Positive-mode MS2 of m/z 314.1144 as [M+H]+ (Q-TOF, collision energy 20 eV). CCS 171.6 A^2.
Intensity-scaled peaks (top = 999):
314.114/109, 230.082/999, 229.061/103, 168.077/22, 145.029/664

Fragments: 230.082 C13H12NO3+, 145.029 C9H5O2+
Formula: C16H15N3O4
Rdbe: 11
Smiles: Cc1nnc(C2COCCN2C(=O)c2cc3ccccc3o2)o1
